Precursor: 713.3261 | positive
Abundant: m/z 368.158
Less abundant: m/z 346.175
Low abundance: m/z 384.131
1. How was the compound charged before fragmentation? [2M+Na]+
2. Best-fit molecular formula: C18H23N3O4
3. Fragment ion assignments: 368.158 C18H23N3NaO4+
4. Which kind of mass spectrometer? Bruker timsTOF Pro 2
5. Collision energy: 20 eV
6. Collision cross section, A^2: 251.2
